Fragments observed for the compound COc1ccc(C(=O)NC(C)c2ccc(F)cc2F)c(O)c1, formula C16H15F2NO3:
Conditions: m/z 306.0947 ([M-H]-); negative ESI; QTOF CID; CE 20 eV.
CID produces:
133.016:0.04 (C7H3NO2-); 136.017:0.03; 148.040:0.84 (C8H6NO2-); 149.060:0.04 (C9H9O2-); 253.054:0.04 (C15H8FNO2-); 268.078:0.60 (C16H11FNO2-); 286.088:0.29 (C16H13FNO3-); 291.071:0.03 (C15H11F2NO3-); 306.095:1.00 (C16H14F2NO3-)
CCS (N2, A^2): 172.1
